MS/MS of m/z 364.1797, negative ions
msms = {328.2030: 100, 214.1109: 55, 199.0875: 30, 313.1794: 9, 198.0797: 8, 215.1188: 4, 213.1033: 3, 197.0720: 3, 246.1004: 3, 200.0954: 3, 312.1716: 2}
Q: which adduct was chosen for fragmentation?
[M+Cl]-
Give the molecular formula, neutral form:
C19H27N3O2
Annotation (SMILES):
Cc1[nH]c2ccc(N(C)C)cc2c(=O)c1CN1CC(C)OC(C)C1
Instrument:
Orbitrap ID-X, MSn scans merged into one pseudo-MS2
Collision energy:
stepped or merged NCE 15/20/40/60
